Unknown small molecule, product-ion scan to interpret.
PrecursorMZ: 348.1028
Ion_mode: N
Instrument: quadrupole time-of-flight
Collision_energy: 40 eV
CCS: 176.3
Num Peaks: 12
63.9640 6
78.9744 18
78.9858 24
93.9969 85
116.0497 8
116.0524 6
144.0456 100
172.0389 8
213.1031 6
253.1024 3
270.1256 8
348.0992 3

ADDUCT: [M-H]-
FORMULA: C16H19N3O4S
GROUPS: amide; phenol; sulfonamide; benzene ring; pyridine; piperidine
SMILES: CS(=O)(=O)NC1CCCN(C(=O)c2cc(O)nc3ccccc23)C1
